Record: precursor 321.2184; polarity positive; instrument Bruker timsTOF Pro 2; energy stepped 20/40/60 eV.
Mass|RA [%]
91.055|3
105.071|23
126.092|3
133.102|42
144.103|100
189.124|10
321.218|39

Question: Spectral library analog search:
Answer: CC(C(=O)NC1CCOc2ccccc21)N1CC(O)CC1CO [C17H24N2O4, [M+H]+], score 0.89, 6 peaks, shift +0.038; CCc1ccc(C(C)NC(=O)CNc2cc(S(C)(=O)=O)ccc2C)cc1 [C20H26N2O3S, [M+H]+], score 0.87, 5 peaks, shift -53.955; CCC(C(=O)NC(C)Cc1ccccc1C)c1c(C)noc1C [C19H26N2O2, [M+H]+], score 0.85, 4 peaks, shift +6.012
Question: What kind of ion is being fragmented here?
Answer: [M+H]+
Question: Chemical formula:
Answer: C18H28N2O3
Question: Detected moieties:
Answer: amide; alcohol; tertiary amine; benzene ring; pyrrolidine
Question: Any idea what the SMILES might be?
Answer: CCc1ccc(C(C)NC(=O)C(C)N2CC(O)CC2CO)cc1
